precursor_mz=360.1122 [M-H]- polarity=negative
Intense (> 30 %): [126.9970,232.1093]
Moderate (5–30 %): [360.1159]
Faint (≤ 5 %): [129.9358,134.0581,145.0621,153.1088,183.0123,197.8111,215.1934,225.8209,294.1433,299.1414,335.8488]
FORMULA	C18H20ClN3O3
SMILES	CC1Cc2c(C(=O)N3CC(Oc4ccccc4Cl)C3)n[nH]c2C(C)O1
NAME	rac-3-(2-chlorophenoxy)-1-[(5R,7S)-5,7-dimethyl-1H,4H,5H,7H-pyrano[3,4-c]pyrazole-3-carbonyl]azetidine
INSTRUMENT	Bruker timsTOF Pro 2
COLLISION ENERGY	20 eV
CCS	204.1
